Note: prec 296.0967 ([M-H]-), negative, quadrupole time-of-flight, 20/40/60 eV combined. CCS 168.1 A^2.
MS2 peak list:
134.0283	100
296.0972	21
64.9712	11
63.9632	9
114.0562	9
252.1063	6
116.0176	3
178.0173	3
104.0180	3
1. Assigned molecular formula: C14H19NO4S
2. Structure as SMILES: CC(CS(=O)(=O)N1CC(C)(C(=O)O)C1)c1ccccc1
